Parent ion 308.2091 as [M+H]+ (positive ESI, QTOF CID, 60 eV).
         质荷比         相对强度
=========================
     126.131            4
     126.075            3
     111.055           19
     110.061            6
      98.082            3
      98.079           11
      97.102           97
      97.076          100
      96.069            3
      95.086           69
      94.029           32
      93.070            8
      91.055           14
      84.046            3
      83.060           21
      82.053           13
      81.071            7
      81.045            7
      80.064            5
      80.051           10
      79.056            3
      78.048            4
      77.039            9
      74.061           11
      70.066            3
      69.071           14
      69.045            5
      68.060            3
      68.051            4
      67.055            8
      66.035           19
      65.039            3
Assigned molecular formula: C15H25N5O2. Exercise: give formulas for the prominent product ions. 97.102 C7H13+, 95.086 C7H11+, 66.035 C4H4N+. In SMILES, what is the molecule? CC(=O)N(C)Cc1cn(CC(=O)NC2CCC(C)CC2)nn1.
